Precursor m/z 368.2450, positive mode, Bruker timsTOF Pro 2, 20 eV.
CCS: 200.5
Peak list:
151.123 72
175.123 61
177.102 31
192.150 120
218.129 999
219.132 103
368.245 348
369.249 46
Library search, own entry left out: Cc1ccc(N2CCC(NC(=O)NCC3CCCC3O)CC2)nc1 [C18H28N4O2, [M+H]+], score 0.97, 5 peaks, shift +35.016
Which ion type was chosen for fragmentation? [M+H]+
Proposed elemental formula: C21H29N5O
Calculate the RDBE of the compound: 10
Structure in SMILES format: CN(C)Cc1cccc(NC(=O)NC2CCN(Cc3ccccn3)CC2)c1
